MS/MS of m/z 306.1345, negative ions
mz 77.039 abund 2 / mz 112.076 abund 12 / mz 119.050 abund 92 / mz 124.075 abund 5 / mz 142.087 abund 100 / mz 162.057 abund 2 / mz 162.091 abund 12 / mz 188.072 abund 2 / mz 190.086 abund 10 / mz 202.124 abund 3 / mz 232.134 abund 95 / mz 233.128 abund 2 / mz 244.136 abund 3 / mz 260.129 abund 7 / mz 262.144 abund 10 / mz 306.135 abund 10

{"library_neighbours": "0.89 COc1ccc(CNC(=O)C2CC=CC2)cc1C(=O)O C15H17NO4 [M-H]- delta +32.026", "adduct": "[M-H]-", "formula": "C16H21NO5", "precursor_ion": "C16H20NO5-", "fragments": "232.134 C14H18NO2-, 162.091 C10H12NO-, 142.087 C7H12NO2-, 119.050 C8H7O-, 112.076 C6H10NO-", "smiles": "C(CC1CCCO1)C(=O)NCc1ccc(OC)c(C(=O)O)c1", "instrument": "Bruker timsTOF Pro 2", "collision_energy": "stepped 20/40/60 eV", "ccs": "181.7"}
